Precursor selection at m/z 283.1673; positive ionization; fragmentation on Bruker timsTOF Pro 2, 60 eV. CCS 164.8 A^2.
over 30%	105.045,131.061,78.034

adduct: [M+H]+
neutral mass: 282.1593
precursor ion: C15H19N6+
fragments: 131.061 C8H7N2+, 105.045 C6H5N2+
formula: C15H18N6
rdbe: 10
groups: tertiary amine; pyridine; piperidine; imidazole
smiles: c1ccn2cc(CN3CCCCC3c3nc[nH]n3)nc2c1
name: 1-({imidazo[1,2-a]pyridin-2-yl}methyl)-2-(1H-1,2,4-triazol-3-yl)piperidine
